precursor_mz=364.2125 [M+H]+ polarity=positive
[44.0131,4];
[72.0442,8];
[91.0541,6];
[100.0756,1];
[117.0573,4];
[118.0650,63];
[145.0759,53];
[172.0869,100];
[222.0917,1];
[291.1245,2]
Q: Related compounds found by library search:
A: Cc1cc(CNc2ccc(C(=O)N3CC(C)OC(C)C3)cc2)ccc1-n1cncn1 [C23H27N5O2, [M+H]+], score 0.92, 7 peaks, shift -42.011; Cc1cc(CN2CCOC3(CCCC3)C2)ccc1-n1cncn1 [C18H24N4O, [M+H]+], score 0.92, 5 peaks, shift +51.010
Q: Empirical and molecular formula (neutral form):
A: C21H25N5O
Q: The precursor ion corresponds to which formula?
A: C21H26N5O+
Q: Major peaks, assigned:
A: 172.0869 C10H10N3+, 145.0759 C9H9N2+, 118.0650 C8H8N+
Q: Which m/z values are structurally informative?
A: 91.0541 = benzyl/tropylium
Q: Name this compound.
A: N,N-diethyl-4-({[3-methyl-4-(1H-1,2,4-triazol-1-yl)phenyl]methyl}amino)benzamide
Q: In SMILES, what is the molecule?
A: O=C(c1ccc(NCc2ccc(-n3cncn3)c(C)c2)cc1)N(CC)CC
Q: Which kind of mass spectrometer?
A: Orbitrap ID-X
Q: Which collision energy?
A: 60% (normalized)
